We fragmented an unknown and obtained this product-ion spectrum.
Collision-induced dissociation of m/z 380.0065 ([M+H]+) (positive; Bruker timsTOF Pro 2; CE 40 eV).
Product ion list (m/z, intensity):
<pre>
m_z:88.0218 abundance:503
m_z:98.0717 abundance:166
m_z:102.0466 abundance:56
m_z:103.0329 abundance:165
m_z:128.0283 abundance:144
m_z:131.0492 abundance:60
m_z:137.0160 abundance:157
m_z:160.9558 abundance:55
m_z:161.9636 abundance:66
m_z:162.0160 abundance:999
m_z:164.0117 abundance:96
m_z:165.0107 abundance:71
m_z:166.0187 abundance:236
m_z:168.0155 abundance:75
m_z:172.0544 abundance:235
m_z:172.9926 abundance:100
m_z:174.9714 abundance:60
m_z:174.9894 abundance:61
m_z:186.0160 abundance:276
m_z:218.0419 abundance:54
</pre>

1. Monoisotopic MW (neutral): 378.9983
2. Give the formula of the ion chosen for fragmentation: C13H16Cl2N3O2S2+
3. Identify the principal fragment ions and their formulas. 186.0160 C6H8N3S2+; 172.9926 C8H7Cl2+; 162.0160 C4H8N3S2+; 137.0160 C8H6Cl+; 128.0283 C4H6N3S+
4. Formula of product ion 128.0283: C4H6N3S+
5. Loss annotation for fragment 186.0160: C7H8Cl2O2
6. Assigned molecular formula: C13H15Cl2N3O2S2
7. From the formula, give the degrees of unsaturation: 7
8. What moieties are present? alcohol, aniline nitrogen, thioether, benzene ring, aryl chloride
9. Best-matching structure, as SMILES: CCNc1nnc(SCC(O)COc2ccc(Cl)cc2Cl)s1
